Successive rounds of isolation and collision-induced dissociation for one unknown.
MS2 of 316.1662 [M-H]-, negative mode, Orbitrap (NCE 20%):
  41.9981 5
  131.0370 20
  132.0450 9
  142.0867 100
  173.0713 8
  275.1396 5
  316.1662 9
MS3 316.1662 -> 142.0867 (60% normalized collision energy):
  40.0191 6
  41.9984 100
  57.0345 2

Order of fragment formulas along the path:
C17H22N3O3- -(C10H10N2O)-> C7H12NO2-
1. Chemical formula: C17H23N3O3
2. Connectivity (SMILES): Cc1noc(-c2ccccc2)c1NC(=O)NC(C)(C)C(C)(C)O
